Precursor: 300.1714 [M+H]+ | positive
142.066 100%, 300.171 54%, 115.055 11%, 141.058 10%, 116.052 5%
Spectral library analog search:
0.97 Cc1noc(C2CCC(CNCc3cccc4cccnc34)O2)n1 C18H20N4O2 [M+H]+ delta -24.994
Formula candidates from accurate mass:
C11H27Cl2N5 (-0.8 ppm), C17H21N3O2 (+2.5 ppm), C14H25ClF3N (+4.6 ppm); 22 CHNOPSFCl formulas within 10 ppm
Assigned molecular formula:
C17H21N3O2
Name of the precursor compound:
2-methoxy-1-{4-[(quinolin-8-yl)methyl]piperazin-1-yl}ethan-1-one
Inferred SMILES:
COCC(=O)N1CCN(Cc2cccc3cccnc23)CC1
Instrument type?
Bruker timsTOF Pro 2
Collision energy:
stepped 20/40/60 eV
CCS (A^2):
170.6
